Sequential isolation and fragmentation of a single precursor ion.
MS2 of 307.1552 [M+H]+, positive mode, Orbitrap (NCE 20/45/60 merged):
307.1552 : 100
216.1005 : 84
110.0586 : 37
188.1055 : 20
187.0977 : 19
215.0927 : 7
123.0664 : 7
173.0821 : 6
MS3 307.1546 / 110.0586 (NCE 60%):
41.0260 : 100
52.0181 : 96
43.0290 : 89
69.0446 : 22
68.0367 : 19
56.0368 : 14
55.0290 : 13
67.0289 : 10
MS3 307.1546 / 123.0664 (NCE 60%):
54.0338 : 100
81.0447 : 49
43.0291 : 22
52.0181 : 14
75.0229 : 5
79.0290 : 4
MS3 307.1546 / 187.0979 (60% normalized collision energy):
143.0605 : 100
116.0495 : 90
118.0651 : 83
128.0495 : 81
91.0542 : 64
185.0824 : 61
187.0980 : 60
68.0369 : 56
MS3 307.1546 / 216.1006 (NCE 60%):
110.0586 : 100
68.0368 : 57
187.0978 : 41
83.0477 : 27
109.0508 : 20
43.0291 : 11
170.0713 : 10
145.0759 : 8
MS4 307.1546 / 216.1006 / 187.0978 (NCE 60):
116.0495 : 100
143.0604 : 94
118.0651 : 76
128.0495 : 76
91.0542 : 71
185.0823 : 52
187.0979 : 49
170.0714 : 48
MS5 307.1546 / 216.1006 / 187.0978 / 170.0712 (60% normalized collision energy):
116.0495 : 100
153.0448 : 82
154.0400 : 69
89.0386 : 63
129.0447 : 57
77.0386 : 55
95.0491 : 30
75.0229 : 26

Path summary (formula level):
C18H19N4O+, minus C14H13O gives C4H6N4+
C18H19N4O+, minus C13H12O gives C5H7N4+
C18H19N4O+, minus C8H8O gives C10H11N4+
C18H19N4O+, minus C7H7 gives C11H12N4O+, minus CHO gives C10H11N4+, minus H3N gives C10H8N3+
Formula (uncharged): C18H18N4O. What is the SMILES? c1(OCc2ccccc2)ccc(Cc2cnc(N)nc2N)cc1. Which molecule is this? 5-[(4-Benzyloxy)benzyl]-2,4-diaminopyrimidine.
